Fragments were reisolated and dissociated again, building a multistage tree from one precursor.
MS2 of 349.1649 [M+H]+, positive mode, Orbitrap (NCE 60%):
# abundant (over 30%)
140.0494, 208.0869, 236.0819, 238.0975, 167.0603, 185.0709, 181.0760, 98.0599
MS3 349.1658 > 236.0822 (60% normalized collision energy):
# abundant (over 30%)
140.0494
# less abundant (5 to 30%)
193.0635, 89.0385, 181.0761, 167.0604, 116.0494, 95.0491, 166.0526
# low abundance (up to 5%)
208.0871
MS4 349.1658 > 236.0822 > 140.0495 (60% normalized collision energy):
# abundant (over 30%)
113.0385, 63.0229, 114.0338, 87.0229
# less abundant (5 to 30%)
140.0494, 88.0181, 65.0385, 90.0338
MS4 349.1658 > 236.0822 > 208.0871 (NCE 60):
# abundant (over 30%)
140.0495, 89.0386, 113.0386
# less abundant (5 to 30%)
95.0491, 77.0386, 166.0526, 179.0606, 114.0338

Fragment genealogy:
C20H21N4O2+ -(C6H11NO)-> C14H10N3O+ -(CO)-> C13H10N3+
Molecular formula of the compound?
C20H20N4O2
Elucidated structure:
c1nc2c(cc1C(=O)N1CCOCC13CC3)c(C)nn2-c1ccccc1
